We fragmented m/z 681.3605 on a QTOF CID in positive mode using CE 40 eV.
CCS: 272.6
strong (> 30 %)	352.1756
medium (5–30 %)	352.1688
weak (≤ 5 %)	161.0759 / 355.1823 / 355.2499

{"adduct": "[2M+Na]+", "formula": "C17H23N5O2"}
